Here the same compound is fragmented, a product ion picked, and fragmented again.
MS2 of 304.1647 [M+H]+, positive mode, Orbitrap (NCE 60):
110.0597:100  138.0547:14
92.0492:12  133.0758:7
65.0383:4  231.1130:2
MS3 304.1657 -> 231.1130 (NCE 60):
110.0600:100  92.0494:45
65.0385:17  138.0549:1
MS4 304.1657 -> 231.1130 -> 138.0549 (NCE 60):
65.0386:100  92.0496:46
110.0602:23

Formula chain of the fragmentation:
C16H22N3O3+ -(C3H7NO)-> C13H15N2O2+ -(C6H7N)-> C7H8NO2+
{"formula": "C16H21N3O3", "smiles": "Cc1cccc(C(=O)N2C(C(=O)N(C)C)CC3OCCC32)n1"}
